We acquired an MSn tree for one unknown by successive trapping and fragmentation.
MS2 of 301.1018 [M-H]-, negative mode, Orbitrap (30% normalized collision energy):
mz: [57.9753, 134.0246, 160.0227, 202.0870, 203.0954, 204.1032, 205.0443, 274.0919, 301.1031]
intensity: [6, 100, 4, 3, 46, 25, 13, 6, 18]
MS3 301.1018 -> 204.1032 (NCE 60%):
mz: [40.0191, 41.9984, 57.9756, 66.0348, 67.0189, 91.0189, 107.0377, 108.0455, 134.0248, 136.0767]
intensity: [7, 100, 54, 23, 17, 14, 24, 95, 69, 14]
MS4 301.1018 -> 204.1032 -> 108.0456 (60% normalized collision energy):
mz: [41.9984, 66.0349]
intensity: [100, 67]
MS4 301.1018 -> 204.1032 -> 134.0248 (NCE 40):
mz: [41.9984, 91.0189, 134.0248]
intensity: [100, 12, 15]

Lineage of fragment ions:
C16H17N2O2S- -(C4H3NS)-> C12H14NO2- -(C6H8O)-> C6H6NO-
C16H17N2O2S- -(C4H3NS)-> C12H14NO2- -(C5H10)-> C7H4NO2-
{"formula": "C16H18N2O2S", "smiles": "O=C(Nc1cccc(OCc2cscn2)c1)C1CCCC1"}
